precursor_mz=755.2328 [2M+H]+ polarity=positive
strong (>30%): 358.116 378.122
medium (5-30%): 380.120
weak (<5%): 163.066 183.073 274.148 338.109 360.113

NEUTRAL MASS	377.1133
FORMULA	C14H18F3N5O2S
SMILES	Cc1nc(S(=O)(=O)NCC2CCc3nc(C(F)(F)F)cn3C2)cn1C
NAME	1,2-dimethyl-N-{[2-(trifluoromethyl)-5H,6H,7H,8H-imidazo[1,2-a]pyridin-6-yl]methyl}-1H-imidazole-4-sulfonamide
INSTRUMENT	Bruker timsTOF Pro 2
COLLISION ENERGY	stepped 20/40/60 eV
CCS	248.5
